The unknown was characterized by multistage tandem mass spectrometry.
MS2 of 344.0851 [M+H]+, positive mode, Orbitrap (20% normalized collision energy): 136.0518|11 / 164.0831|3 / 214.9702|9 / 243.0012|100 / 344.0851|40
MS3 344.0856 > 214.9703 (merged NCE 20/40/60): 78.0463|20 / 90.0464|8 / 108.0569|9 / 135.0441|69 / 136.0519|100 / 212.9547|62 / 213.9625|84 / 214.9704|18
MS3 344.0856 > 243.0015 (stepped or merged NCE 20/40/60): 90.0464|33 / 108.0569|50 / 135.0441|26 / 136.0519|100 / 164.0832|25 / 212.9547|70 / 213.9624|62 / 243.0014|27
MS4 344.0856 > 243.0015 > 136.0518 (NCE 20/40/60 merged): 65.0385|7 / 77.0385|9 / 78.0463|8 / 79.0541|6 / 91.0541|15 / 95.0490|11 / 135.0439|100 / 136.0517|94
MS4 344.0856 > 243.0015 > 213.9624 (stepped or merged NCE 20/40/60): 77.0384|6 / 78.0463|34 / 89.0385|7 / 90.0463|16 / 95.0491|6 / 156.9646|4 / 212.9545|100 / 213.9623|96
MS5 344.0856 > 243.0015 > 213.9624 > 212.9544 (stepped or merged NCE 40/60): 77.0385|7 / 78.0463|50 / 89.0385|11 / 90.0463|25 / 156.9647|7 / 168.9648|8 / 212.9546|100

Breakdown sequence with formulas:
C15H23BrNO3+ -(C7H15NO)-> C8H8BrO2+
C15H23BrNO3+ -(C5H11NO)-> C10H12BrO2+ -(C2H5)-> C8H7BrO2+ -(H)-> C8H6BrO2+
Proposed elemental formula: C15H22BrNO3. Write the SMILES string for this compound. CCOc1c(CNCC2CCCO2)cc(Br)cc1OC.
